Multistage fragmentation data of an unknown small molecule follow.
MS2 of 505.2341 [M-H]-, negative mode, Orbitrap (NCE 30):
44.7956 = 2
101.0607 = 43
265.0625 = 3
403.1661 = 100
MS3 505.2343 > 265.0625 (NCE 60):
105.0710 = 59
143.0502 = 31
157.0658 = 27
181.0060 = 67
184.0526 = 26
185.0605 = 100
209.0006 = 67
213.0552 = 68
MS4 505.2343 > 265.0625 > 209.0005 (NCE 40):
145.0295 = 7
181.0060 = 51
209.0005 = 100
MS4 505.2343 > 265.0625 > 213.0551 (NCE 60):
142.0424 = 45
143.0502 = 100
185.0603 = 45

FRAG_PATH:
C28H38ClO6- -(C14H24O3)-> C14H14ClO3- -(C4H8)-> C10H6ClO3-
C28H38ClO6- -(C14H24O3)-> C14H14ClO3- -(CH5Cl)-> C13H9O3-
Which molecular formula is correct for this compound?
C28H39ClO6
Assigned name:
Cylindrol A4
What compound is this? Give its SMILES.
CC(=CCc1c(O)c(Cl)c(C)c(C=O)c1O)C(CC1(C)C(C)CCC(=O)C1C)OC(=O)CC(C)C
Literature-reported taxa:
Thelonectria lucida
